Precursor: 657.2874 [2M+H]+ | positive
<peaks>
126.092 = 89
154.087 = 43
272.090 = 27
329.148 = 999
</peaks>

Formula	C16H19F3N2O2
Fragments	154.087 C8H12NO2+, 126.092 C7H12NO+
Smiles	CCN1CC(C(=O)Nc2ccc(C)c(C(F)(F)F)c2)CCC1=O
Instrument	Bruker timsTOF Pro 2
Collision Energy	20/40/60 eV combined
Ccs	230.0
